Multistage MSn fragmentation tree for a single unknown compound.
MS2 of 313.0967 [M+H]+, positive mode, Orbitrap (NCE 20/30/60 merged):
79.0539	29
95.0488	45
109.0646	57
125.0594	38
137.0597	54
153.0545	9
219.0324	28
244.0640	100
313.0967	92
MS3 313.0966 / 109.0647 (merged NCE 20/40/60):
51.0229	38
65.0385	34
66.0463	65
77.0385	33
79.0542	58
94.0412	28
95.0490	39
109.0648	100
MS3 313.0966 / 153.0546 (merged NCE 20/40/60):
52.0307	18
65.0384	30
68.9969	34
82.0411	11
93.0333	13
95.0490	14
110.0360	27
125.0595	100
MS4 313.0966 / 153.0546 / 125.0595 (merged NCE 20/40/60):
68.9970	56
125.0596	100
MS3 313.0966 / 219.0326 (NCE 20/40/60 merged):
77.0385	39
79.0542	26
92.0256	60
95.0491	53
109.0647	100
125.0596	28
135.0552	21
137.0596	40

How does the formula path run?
C12H17N4O4S+, minus C5H8N4O3S gives C7H9O+
C12H17N4O4S+, minus C3H10O3 gives C9H7N4OS+
1. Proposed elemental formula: C12H16N4O4S
2. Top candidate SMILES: COc1ccc(S(=O)(=O)NCCn2cncn2)cc1OC
